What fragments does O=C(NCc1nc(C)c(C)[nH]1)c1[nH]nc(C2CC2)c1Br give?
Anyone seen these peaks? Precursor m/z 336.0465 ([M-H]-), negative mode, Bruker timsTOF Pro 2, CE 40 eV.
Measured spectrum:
W [≤ 5 %]	151.098
M [5–30 %]	227.978 [C7H7BrN3O-]
S [> 30 %]	184.972 [C6H6BrN2-] 78.918 [Br-]
CCS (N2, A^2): 185.3
